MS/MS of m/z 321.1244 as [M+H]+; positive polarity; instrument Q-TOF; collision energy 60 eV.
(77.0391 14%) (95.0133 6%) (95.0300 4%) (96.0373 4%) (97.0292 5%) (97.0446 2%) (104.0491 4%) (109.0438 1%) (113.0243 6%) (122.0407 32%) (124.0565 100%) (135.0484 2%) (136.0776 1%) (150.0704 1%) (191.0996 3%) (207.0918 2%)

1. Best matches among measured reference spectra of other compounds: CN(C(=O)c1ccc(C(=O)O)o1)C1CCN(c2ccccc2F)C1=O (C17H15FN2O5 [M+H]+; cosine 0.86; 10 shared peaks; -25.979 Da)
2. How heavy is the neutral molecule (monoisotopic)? 320.1172
3. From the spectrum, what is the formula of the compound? C16H17FN2O4
4. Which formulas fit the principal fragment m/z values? 124.0565 C7H7FN+, 122.0407 C7H5FN+, 104.0491 C7H6N+, 95.0133 C5H3O2+, 77.0391 C6H5+
5. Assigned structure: C1CC(N(C)C(=O)C2(C(=O)O)CC2)C(=O)N1c1ccccc1F
